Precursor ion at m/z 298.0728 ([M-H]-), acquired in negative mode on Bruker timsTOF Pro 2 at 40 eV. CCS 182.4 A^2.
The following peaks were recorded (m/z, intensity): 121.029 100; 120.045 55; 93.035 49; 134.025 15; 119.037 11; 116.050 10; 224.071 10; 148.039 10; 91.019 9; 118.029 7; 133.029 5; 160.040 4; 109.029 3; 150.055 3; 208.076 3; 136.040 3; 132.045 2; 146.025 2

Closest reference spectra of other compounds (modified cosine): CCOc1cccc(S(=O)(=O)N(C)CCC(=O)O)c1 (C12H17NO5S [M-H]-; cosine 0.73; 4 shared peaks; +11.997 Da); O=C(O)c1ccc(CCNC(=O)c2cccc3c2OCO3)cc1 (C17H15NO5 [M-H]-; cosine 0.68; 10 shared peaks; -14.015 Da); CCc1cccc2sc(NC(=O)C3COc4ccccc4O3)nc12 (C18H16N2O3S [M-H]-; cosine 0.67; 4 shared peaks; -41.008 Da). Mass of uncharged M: 299.0794. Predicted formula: C16H13NO5. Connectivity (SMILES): O=C(O)c1ccc(C(=O)NCc2cccc3c2OCO3)cc1. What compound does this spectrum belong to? 4-{[(1,3-dioxaindan-4-yl)methyl]carbamoyl}benzoic acid.
